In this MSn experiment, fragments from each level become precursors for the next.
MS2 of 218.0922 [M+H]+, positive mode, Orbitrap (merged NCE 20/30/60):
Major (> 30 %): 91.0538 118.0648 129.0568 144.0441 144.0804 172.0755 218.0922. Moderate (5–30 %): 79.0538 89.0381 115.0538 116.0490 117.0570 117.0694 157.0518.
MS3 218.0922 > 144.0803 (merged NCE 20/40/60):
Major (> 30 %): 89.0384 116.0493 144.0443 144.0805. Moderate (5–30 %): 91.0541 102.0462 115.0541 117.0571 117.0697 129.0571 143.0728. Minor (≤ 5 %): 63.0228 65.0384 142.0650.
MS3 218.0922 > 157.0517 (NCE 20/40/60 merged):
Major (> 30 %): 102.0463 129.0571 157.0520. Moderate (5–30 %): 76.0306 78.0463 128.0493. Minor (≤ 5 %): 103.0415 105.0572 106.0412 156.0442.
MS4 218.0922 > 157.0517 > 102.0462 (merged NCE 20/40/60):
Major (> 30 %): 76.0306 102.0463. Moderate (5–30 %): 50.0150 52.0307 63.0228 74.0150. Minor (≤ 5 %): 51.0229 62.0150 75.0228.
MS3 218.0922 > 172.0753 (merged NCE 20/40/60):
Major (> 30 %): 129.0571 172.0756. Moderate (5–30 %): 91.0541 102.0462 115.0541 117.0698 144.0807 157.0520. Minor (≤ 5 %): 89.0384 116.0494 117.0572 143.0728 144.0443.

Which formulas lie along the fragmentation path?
C11H12N3O2+ -(H2N2O)-> C11H10NO+
{"formula": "C11H11N3O2", "smiles": "n1(-c2ccc(CC)cc2)cc(C(=O)O)nn1"}
